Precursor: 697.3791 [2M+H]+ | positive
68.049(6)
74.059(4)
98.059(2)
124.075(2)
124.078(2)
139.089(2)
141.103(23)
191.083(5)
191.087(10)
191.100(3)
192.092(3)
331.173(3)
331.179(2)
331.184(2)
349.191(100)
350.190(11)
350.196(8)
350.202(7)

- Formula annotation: C19H25FN2O3
- Fragment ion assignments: 191.087 C12H12FO+, 141.103 C7H13N2O+, 74.059 C3H8NO+, 68.049 C4H6N+
- What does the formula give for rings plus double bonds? 8
- Structure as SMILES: CNC(=O)CC1CN(C(=O)c2ccc(F)c(CC=C(C)C)c2)CC1O
- Which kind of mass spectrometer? Bruker timsTOF Pro 2
- CE: 40 eV
- Collision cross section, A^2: 270.7
